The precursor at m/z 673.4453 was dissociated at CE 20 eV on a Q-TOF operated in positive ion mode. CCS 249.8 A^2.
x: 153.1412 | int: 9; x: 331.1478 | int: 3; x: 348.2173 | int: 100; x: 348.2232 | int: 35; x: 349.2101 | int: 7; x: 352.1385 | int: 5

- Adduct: [2M+Na]+
- Provide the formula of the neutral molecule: C16H28FN5O
- How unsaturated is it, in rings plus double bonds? 5
- Give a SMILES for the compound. CC(C)N(C)C(=O)N(C)CC1CC(F)CN1Cc1ccnn1C
